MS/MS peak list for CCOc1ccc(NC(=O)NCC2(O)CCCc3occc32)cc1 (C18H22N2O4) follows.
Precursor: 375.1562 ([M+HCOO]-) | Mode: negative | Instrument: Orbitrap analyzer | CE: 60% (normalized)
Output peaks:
44.9979:100 41.9983:53 107.0377:31
